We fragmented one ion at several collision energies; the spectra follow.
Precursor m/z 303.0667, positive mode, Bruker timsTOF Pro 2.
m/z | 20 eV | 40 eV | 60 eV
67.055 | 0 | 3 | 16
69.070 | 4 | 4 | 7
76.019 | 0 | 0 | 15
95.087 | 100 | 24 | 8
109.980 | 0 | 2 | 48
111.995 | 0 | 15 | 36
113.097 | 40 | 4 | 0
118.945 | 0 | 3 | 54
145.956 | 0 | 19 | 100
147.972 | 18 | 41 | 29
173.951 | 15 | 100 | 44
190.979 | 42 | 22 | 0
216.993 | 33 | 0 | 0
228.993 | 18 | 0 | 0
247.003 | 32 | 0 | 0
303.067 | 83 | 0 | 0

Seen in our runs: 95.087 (C7H11+) tops the low-energy scan, 145.956 (C5H2Cl2N+) tops the high-energy scan.
adduct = [M+H]+
fragments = 247.003 C9H9Cl2N2O2+; 228.993 C9H7Cl2N2O+; 216.993 C8H7Cl2N2O+; 190.979 C6H5Cl2N2O+; 173.951 C6H2Cl2NO+; 147.972 C5H4Cl2N+; 145.956 C5H2Cl2N+; 113.097 C7H13O+
formula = C13H16Cl2N2O2
smiles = N(C(=O)c1c(Cl)cncc1Cl)C1CCOC(C)(C)C1
